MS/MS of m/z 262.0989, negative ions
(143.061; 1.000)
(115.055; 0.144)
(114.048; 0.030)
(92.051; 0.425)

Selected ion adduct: [M-H]-
exact_mass_neutral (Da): 263.1059
What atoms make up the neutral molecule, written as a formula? C16H13N3O
Calculated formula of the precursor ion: C16H12N3O-
What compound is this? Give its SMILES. C(=O)(Nc1ccccc1)c1c[nH]nc1-c1ccccc1
MS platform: Bruker timsTOF Pro 2
Energy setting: 40 eV
CCS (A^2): 163.1
